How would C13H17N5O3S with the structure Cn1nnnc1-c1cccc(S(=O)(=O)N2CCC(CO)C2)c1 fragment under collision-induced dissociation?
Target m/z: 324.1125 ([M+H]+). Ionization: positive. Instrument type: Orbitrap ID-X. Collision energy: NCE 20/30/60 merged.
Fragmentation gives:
# big peaks, over 30%
90.033, 117.057, 118.065, 131.060, 149.071, 281.095, 324.112
# mid-size peaks, 5 to 30%
82.065, 100.076, 106.065, 120.044, 130.040, 133.052, 134.060, 195.022, 249.069
